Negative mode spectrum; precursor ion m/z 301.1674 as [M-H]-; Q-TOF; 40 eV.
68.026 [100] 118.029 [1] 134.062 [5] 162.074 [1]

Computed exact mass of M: 302.1743. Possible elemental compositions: C16H22N4O2 (+1.3 ppm), C11H25F3N4S (-1.7 ppm), C14H27N2O3P (-4.1 ppm), C9H19FN10O (+6.4 ppm); 16 CHNOPSFCl formulas within 10 ppm. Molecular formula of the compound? C16H22N4O2. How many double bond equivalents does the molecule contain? 8. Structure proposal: CC(C)Oc1cccc(C(C)NC(=O)CCn2cncn2)c1.
